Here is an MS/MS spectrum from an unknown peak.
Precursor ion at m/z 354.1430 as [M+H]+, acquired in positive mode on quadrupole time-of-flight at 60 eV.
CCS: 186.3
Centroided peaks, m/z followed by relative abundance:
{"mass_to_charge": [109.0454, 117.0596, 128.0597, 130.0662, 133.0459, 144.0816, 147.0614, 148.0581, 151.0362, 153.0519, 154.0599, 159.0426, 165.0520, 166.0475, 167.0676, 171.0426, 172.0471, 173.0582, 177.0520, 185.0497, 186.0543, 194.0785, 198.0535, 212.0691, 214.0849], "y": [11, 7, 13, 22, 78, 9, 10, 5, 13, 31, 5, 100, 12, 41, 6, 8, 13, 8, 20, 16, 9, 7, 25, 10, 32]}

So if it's [M+H]+, the molecule itself is 354.1430 - 1.0073 = 353.1357 Da.
Elemental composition C17H18F3N3O2 (+1.7 ppm, RDBE 9), picked from 70 formulas within 10 ppm.
Interpreting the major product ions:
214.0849 C11H11F3N+, loss of C6H8N2O2
212.0691 C11H9F3N+, loss of C6H10N2O2
198.0535 C10H7F3N+, loss of C7H12N2O2
177.0520 C8H8F3O+, loss of C9H11N3O
159.0426 C8H6F3+, loss of C9H13N3O2
Rough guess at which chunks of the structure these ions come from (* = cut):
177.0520 *OC(*)c1cccc(C(F)(F)F)c1
159.0426 *C(*)c1cccc(C(F)(F)F)c1
Name: 4-[(5-cyclopropyl-1,2,4-oxadiazol-3-yl)methyl]-2-[3-(trifluoromethyl)phenyl]morpholine; Formula: C17H18F3N3O2; SMILES: FC(F)(F)c1cccc(C2CN(Cc3noc(C4CC4)n3)CCO2)c1
